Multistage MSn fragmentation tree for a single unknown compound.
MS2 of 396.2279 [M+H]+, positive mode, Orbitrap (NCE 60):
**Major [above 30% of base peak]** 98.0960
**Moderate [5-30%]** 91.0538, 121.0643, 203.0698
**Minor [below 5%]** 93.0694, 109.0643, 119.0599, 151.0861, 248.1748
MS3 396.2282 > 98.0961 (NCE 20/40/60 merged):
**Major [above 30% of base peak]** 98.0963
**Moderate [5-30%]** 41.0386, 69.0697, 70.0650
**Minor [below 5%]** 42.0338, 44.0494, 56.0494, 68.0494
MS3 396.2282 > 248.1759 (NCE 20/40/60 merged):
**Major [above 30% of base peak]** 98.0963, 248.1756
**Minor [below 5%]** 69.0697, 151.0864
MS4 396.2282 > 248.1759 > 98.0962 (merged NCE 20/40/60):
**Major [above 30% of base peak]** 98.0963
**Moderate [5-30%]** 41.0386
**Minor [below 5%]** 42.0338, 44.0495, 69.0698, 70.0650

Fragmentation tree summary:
C23H30N3O3+ -(C17H18N2O3)-> C6H12N+
C23H30N3O3+ -(C9H8O2)-> C14H22N3O+ -(C8H10N2O)-> C6H12N+
FORMULA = C23H29N3O3
SMILES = COc1ccccc1CC(=O)N1CCC(Cn2nc3c(cc2=O)CCCC3)CC1
